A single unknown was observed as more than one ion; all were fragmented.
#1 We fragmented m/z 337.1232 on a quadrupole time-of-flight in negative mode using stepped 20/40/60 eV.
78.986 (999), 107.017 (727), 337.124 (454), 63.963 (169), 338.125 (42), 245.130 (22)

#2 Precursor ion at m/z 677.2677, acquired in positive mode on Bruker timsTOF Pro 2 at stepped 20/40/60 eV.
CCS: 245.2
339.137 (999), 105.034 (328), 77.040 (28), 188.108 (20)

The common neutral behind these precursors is 338.1305 from 337.1232 as [M-H]-; 338.1302 from 677.2677 as [2M+H]+.
Best-fit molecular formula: C16H22N2O4S
Label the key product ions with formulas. from the [2M+H]+ precursor, 339.137 C16H23N2O4S+, 105.034 C7H5O+
What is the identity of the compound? N-(1-benzoylpiperidin-4-yl)-2-(ethanesulfonyl)acetamide
Elucidated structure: CCS(=O)(=O)CC(=O)NC1CCN(C(=O)c2ccccc2)CC1
